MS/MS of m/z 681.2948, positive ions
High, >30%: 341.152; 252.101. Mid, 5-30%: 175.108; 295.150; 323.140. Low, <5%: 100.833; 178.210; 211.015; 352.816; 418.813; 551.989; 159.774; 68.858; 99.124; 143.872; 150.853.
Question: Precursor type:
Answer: [2M+H]+
Question: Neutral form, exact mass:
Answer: 340.1435
Question: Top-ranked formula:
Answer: C16H21FN2O5
Question: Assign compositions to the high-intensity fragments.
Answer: 323.140 C16H20FN2O4+, 175.108 C7H15N2O3+
Question: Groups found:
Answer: carboxylic acid; amide; alcohol; methoxy; tertiary amine; benzene ring; pyrrolidine
Question: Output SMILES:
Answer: COc1ccc(CC(=O)N2CC(O)C(N(C)CC(=O)O)C2)cc1F
Question: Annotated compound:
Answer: 2-{[(4R)-1-[2-(3-fluoro-4-methoxyphenyl)acetyl]-4-hydroxypyrrolidin-3-yl](methyl)amino}acetic acid
Question: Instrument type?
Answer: Bruker timsTOF Pro 2
Question: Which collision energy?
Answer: 60 eV
Question: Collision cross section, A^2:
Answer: 286.6
